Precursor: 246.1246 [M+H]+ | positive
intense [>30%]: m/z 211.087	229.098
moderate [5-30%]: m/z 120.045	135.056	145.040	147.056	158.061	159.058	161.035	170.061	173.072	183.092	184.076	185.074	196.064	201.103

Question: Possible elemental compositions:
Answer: C8H18F3N3S (-0.1 ppm), C5H17ClFN7O (+2.5 ppm), C13H15N3O2 (+3.7 ppm), C12H20ClNO2 (-3.8 ppm), C8H16ClN7 (+7.1 ppm); 10 CHNOPSFCl formulas within 10 ppm
Question: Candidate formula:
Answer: C13H15N3O2
Question: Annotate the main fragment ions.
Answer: 229.098 C13H13N2O2+, 211.087 C13H11N2O+, 147.056 C8H7N2O+
Question: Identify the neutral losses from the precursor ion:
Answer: H3N (ammonia) to 229.098
Question: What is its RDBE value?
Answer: 8
Question: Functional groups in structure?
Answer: amide, benzene ring, pyrrolidine
Question: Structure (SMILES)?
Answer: CC1CN(c2nc3ccccc3o2)CC1C(N)=O
Question: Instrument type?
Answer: Bruker timsTOF Pro 2
Question: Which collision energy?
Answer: 40 eV
Question: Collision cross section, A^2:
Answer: 154.6
